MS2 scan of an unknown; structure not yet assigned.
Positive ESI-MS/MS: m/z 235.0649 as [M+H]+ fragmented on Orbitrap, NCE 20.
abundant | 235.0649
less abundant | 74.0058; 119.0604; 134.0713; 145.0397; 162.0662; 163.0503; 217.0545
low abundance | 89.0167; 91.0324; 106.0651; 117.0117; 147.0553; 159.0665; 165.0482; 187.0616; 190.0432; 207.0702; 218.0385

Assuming [M+H]+, subtracting the adduct gives 235.0649 - 1.0073 = 234.0576 Da for the neutral.
Note: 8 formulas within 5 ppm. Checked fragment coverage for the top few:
C10H10N4OS +0.4 ppm, 88%
C5H13F2N2O4P -2.0 ppm, 16%
C8H12FN2O3P +2.8 ppm, 15%
C7H11FN4O2S -4.5 ppm, 32%
m/z 159.0665 -> C8H7N4+ (from C10H10N4OS); no match within C7H11FN4O2S.
The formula C10H10N4OS best accounts for the observed fragments, at +0.4 ppm and RDBE 8.
Consistent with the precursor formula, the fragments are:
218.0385 C10H8N3OS+, loss of ammonia (H3N)
217.0545 C10H9N4S+, loss of water (H2O)
207.0702 C9H11N4S+, loss of carbon monoxide (CO)
187.0616 C9H7N4O+, loss of methanethiol (CH4S)
Substructures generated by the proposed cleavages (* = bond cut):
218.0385 *c1ccccc1-c1n[nH]c(SC)nc1=O
187.0616 *c1nc(=O)c(-c2ccccc2N)n[nH]1
Spectrum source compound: CSc1nc(=O)c(-c2ccccc2N)n[nH]1, C10H10N4OS.
